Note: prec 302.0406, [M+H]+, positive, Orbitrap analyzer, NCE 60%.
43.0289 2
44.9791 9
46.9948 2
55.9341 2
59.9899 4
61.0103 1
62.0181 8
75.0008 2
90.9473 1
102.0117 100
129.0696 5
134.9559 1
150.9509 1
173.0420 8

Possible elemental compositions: C8H14Cl2FN5S (+0.7 ppm), C14H11N3OS2 (-3.4 ppm), C6H13ClFN7S2 (-4.4 ppm); 29 CHNOPSFCl formulas within 5 ppm
Elemental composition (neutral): C14H11N3OS2
What's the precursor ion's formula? C14H12N3OS2+
Assigned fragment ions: 173.0420 C11H9S+, 129.0696 C10H9+, 102.0117 C2H4N3S+, 59.9899 CH2NS+, 44.9791 CHS+
Ring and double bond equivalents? 11
Structure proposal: O=C(CSc1ccc2ccccc2c1)Nc1nncs1
